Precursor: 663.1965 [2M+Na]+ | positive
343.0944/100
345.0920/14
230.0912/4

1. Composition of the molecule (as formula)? C15H17ClN4O2
2. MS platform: Bruker timsTOF Pro 2
3. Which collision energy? 60 eV
4. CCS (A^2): 253.4
